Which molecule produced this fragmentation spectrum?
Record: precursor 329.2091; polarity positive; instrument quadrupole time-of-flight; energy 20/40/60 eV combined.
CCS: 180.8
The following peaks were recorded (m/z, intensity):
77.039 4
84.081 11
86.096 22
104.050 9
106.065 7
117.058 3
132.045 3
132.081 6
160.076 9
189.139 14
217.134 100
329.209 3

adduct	[M+H]+
formula	C17H24N6O
smiles	CCCn1nnnc1CN(CC)C1CCN(c2ccccc2)C1=O
name	3-{ethyl[(1-propyl-1H-1,2,3,4-tetrazol-5-yl)methyl]amino}-1-phenylpyrrolidin-2-one
